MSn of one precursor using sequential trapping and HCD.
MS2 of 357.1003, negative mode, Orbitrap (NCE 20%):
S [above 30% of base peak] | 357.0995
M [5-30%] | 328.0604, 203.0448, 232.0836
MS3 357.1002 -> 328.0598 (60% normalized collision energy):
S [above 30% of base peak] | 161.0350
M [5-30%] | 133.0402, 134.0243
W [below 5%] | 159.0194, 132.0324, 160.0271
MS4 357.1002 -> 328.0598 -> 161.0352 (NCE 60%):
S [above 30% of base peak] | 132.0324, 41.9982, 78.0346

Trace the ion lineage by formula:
C19H18ClN2O3- -(C2H5)-> C17H13ClN2O3-
{"adduct": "[M-H]-", "formula": "C19H19ClN2O3", "smiles": "CCOc1ccc2c(c1)C(NC(C)=O)C(=O)N2Cc1cccc(Cl)c1"}
